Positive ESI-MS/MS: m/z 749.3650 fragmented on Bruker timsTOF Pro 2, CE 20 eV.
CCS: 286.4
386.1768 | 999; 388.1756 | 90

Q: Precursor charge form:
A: [2M+Na]+
Q: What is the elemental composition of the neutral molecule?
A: C20H29NO3S
Q: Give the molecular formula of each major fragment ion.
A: 386.1768 C20H29NNaO3S+
Q: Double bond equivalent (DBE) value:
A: 7
